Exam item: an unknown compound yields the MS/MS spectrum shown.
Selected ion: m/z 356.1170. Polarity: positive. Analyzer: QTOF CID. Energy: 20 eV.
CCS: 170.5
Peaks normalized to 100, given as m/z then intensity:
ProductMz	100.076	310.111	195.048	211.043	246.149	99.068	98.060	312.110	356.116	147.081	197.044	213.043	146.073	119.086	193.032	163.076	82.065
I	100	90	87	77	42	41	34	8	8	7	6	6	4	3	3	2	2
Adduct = [M+H]+
Formula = C16H21NO6S
Smiles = CC1OCCN(S(=O)(=O)c2cccc3c2OC(C)(C)C3)C1C(=O)O
Name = (2R,3S)-4-[(2,2-dimethyl-2,3-dihydro-1-benzofuran-7-yl)sulfonyl]-2-methylmorpholine-3-carboxylic acid
